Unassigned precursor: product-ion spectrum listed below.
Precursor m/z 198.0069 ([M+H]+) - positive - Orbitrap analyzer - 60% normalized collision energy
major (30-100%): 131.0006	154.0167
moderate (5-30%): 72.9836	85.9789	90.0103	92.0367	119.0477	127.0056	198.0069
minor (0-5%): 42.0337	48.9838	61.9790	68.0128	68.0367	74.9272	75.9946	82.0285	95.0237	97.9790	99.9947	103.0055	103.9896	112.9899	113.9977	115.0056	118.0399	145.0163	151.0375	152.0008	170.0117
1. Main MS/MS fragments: 154.0167 C6H5ClN3+, 119.0477 C6H5N3+
2. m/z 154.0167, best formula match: C6H5ClN3+
3. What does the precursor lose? CO2 (carbon dioxide) to 154.0167
4. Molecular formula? C7H4ClN3O2
5. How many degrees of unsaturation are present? 7
6. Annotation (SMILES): O=C(O)c1cnc2ncc(Cl)cn12
7. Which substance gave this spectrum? 6-chloroimidazo[1,2-a]pyrimidine-3-carboxylic acid
